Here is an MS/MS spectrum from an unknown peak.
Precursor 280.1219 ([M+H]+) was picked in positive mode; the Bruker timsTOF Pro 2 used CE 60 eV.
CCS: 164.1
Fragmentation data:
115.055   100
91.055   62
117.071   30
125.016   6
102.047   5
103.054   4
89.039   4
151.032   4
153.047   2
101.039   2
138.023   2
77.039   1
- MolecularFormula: C14H18ClN3O
- What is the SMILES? CCCc1nnc(NCc2c(Cl)cccc2CC)o1
- Common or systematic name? N-[(2-chloro-6-ethylphenyl)methyl]-5-propyl-1,3,4-oxadiazol-2-amine
